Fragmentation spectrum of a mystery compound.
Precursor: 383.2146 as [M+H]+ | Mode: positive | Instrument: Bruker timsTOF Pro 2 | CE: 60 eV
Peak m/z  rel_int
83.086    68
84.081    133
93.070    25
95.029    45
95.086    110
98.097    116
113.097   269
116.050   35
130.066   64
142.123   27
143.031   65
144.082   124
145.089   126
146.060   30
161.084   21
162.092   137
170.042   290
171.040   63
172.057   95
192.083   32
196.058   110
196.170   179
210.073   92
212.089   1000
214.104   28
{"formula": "C20H28F2N2O3", "smiles": "CN(CCC1CCOCC1)C1CCCN(c2ccc(OC(F)F)cc2)C1=O"}
